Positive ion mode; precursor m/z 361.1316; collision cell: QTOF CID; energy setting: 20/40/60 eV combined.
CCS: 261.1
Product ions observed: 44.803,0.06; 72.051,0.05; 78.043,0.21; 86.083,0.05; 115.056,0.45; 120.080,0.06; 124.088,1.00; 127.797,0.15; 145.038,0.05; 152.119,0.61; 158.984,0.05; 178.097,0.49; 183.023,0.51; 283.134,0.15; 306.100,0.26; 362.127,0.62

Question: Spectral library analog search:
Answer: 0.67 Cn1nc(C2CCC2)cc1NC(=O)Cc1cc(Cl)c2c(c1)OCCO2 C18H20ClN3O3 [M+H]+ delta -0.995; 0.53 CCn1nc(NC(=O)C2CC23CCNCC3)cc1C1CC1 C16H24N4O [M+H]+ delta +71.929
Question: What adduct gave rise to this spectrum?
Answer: [M+H]+
Question: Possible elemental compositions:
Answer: C19H21ClN2O3 (+0.7 ppm), C25H16N2O (-5.4 ppm), C16H21FO8 (+6.3 ppm); 97 CHNOPSFCl formulas within 10 ppm
Question: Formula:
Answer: C19H21ClN2O3
Question: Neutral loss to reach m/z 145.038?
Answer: C11H17ClO2
Question: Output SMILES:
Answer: CCOc1c(Cl)cccc1CC(=O)NC(C)(C(N)=O)c1ccccc1
